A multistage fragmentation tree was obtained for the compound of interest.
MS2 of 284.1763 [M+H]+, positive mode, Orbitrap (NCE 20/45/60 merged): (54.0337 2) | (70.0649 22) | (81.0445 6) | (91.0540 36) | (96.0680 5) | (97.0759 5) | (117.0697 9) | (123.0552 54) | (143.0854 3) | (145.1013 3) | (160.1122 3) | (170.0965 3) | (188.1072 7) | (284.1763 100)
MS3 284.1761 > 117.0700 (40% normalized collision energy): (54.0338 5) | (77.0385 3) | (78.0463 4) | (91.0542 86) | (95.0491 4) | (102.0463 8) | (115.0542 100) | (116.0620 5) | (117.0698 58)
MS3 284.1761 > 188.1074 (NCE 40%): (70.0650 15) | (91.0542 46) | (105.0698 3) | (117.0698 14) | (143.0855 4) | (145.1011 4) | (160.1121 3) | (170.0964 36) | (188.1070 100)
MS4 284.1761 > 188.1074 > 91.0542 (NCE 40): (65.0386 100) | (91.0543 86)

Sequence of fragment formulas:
C17H22N3O+ -(C8H13N3O)-> C9H9+
C17H22N3O+ -(C5H8N2)-> C12H14NO+ -(C5H7NO)-> C7H7+
Question: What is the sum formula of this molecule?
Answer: C17H21N3O
Question: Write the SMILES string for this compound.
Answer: Cc1cc(C(=O)N2CCCC2Cc2ccccc2)n(C)n1
